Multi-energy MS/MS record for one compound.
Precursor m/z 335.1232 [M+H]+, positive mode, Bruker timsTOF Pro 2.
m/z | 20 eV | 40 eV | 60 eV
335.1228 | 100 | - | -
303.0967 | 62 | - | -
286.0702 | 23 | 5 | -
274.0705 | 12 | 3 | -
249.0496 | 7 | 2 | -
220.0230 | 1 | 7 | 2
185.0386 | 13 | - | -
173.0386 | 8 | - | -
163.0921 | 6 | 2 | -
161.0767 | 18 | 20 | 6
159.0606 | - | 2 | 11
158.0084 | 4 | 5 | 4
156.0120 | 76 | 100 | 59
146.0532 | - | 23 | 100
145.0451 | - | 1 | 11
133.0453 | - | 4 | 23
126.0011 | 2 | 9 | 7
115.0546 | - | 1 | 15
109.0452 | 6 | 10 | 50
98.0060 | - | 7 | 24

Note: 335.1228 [C17H20FN2O2S+] is the top peak at low CE, replaced by 146.0532 [C10H7F+] once the energy is high.
Interpreted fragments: 303.0967 C16H16FN2OS+; 286.0702 C16H13FNOS+; 274.0705 C15H13FNOS+; 161.0767 C11H10F+; 159.0606 C11H8F+; 156.0120 C6H6NO2S+; 146.0532 C10H7F+; 145.0451 C10H6F+
Predicted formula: C17H19FN2O2S
Deduced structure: COCc1nc(C(=O)N2CCCCC2c2ccc(F)cc2)cs1
Name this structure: 2-(4-fluorophenyl)-1-[2-(methoxymethyl)-1,3-thiazole-4-carbonyl]piperidine
